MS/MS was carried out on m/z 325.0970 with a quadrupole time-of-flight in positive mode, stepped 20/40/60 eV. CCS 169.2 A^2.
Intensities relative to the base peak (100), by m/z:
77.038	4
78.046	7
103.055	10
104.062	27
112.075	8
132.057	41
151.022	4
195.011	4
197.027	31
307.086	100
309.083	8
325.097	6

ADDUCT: [M+H]+
FORMULA: C13H16N4O4S
SMILES: c1(C)cc(C)c(C(=O)O)cc1S(=O)(=O)Nc1nnn(C)c1C
